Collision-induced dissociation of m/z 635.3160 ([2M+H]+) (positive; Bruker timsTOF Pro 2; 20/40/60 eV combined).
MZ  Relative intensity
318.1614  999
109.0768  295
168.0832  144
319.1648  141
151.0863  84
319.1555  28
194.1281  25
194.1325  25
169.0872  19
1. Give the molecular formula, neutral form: C17H20FN3O2
2. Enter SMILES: c1(C)[nH]nc(C)c1CCC(=O)N1CCOc2ccc(F)cc2C1
